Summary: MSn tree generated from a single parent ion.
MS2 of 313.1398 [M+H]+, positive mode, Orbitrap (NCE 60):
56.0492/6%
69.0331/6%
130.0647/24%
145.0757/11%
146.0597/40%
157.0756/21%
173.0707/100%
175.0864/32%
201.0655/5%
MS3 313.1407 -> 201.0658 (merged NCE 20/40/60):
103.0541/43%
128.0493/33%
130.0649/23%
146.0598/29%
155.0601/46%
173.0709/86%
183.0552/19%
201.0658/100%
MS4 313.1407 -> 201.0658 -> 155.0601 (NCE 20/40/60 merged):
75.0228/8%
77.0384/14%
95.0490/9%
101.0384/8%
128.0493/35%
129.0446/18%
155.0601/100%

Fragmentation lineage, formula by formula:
C15H17N6O2+ -(C4H8N4)-> C11H9N2O2+ -(CH2O2)-> C10H7N2+
Q: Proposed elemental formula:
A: C15H16N6O2
Q: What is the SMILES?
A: Cc1cc(=O)[nH]c2cc(NC(=O)CCCn3cnnn3)ccc12
